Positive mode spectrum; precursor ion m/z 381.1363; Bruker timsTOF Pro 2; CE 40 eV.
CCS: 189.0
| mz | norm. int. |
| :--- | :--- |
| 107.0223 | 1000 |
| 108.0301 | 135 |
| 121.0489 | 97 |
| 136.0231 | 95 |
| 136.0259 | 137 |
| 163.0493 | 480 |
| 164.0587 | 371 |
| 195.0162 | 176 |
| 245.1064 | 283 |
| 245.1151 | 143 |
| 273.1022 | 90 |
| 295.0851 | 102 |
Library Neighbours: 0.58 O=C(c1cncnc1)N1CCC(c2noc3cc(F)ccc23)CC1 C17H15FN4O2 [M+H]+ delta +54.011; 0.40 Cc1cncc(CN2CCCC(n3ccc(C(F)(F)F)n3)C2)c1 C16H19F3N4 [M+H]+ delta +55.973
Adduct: [M+Na]+
Neutral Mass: 358.1463
Formula: C18H22N4O2S
Fragments: 108.0301 C3H5N2NaO+; 107.0223 C3H4N2NaO+
Smiles: CC(Sc1nccn1-c1ccccc1C(C)C)C(=O)N1CCNC1=O
